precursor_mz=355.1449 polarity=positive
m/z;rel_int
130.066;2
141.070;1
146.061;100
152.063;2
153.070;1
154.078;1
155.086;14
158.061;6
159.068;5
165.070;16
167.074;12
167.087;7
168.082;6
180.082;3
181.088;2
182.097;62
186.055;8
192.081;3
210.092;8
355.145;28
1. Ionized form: [M+H]+
2. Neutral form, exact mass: 354.1368
3. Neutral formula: C23H18N2O2
4. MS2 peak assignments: 210.092 C14H12NO+, 182.097 C13H12N+, 167.074 C12H9N+, 155.086 C12H11+, 146.061 C9H8NO+
5. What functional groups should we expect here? amide, benzene ring, pyridine
6. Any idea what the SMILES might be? O=C(Cn1ccc(=O)c2ccccc21)Nc1ccc(-c2ccccc2)cc1
7. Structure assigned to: N-{[1,1'-biphenyl]-4-yl}-2-(4-oxo-1,4-dihydroquinolin-1-yl)acetamide
8. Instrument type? Bruker timsTOF Pro 2
9. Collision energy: 40 eV
10. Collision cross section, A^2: 192.8
